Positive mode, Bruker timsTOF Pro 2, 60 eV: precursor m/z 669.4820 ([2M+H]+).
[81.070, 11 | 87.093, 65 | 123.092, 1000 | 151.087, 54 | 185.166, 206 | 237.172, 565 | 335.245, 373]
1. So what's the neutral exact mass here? 334.2369
2. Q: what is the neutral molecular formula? C18H30N4O2
3. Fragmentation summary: 335.245 C18H31N4O2+; 237.172 C12H21N4O+; 185.166 C10H21N2O+; 123.092 C7H11N2+; 87.093 C4H11N2+
4. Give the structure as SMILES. Cc1n[nH]c(C)c1C(C)C(=O)N1CCN(C(=O)CCC(C)C)CC1
